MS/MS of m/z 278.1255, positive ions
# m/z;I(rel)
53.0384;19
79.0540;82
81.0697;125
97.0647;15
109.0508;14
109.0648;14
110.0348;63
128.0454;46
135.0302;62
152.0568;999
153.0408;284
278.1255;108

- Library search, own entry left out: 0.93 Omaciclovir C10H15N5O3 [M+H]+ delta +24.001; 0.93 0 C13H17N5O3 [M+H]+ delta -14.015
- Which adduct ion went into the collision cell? [M+H]+
- Exact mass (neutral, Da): 277.1175
- Best-fit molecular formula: C12H15N5O3
- Calculated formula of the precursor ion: C12H16N5O3+
- Major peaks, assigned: 152.0568 C5H6N5O+; 135.0302 C5H3N4O+; 81.0697 C6H9+; 79.0540 C6H7+
- Substructure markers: 152.0568 = protonated guanine
- Class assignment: Nucleoside and nucleotide analogues
- Please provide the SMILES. C=C1C(CO)C(O)CC1n1cnc2c(=O)nc(N)[nH]c21
- Name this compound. Entecavir
- Instrument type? Orbitrap ID-X
- Which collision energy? merged NCE 20/30/60
